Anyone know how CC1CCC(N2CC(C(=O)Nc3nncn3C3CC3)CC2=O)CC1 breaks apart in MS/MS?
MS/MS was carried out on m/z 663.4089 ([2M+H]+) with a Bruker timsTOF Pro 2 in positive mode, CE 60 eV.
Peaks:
over 30% at m/z 126.1275 [C8H16N+] 179.0931 [C8H11N4O+] 207.0877 [C9H11N4O2+].
5 to 30% at m/z 97.1022 [C7H13+] 125.0835 [C5H9N4+] 236.1140 [C10H14N5O2+].
